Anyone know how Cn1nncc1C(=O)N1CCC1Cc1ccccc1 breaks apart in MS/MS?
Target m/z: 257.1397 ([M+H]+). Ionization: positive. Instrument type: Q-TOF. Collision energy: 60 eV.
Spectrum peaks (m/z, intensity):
# high (> 30 %)
83.048 84.056 91.055 97.064 139.062
# mid (5–30 %)
68.050 96.056 97.040 103.055 115.055 116.062 117.070 128.062
# low (≤ 5 %)
77.038 111.044 127.054
CCS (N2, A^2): 154.9
